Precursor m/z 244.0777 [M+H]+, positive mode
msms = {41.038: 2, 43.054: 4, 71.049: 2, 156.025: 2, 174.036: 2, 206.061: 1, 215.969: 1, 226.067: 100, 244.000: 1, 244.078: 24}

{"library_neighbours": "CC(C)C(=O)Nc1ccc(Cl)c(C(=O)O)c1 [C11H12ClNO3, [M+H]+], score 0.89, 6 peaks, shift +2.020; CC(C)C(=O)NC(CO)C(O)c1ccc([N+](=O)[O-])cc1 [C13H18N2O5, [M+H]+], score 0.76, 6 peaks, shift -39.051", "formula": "C11H11F2NO3", "fragments": "226.067 C11H10F2NO2+, 43.054 C3H7+", "groups": "carboxylic acid, amide, benzene ring, aryl fluoride", "smiles": "CC(C)C(=O)Nc1cc(C(=O)O)c(F)cc1F", "instrument": "Orbitrap ID-X", "collision_energy": "NCE 20%"}
